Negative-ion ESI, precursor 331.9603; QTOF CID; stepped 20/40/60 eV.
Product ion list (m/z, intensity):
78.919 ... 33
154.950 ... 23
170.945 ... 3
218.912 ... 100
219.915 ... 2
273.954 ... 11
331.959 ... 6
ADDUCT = [M-H]-
NEUTRAL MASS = 332.9670
PRECURSOR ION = C11H11BrNO4S-
FRAGMENTS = 273.954 C9H9BrNO2S-; 218.912 C6H4BrO2S-; 154.950 C6H4Br-; 78.919 Br-
DIAGNOSTIC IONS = 78.919 = bromide
FORMULA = C11H12BrNO4S
RDBE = 6
GROUPS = carboxylic acid, sulfonamide, benzene ring, aryl bromide
NAME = 2-[N-(prop-2-en-1-yl)-4-bromobenzenesulfonamido]acetic acid
SMILES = C=CCN(CC(=O)O)S(=O)(=O)c1ccc(Br)cc1
